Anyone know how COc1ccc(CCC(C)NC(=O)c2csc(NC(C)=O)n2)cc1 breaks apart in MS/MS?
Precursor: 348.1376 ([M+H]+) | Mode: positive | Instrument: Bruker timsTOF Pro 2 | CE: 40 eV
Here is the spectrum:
TALL: 121.065 [C8H9O+] 126.997 [C4H3N2OS+] 169.007 [C6H5N2O2S+] | SHORT: 77.040 [C6H5+] 91.055 [C7H7+]
